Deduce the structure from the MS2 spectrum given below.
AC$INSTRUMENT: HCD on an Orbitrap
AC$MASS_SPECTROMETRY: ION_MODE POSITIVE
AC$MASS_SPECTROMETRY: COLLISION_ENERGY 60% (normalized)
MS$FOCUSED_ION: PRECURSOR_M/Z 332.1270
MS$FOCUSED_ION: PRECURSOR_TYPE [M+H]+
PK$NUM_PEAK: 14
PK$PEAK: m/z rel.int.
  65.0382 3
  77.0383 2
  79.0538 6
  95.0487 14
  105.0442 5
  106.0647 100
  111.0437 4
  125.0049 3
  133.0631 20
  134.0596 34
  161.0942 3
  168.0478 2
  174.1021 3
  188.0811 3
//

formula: C21H17NO3
smiles: CN(C(=O)Oc1ccc(C(=O)c2ccccc2)cc1)c1ccccc1
